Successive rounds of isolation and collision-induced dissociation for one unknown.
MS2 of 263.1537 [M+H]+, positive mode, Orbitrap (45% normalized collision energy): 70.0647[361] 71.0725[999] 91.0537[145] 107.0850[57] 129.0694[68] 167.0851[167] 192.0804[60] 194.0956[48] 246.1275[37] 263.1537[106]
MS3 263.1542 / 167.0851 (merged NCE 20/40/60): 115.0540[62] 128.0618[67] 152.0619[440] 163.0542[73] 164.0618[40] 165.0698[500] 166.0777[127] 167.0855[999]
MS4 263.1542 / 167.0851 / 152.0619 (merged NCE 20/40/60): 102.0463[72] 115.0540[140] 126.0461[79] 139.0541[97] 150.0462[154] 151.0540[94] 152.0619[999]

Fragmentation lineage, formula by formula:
C18H19N2+, minus C5H8N2 gives C13H11+, minus CH3 gives C12H8+
- Predicted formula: C18H18N2
- Which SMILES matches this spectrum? N#CC(c1ccccc1)(c1ccccc1)C1CCNC1
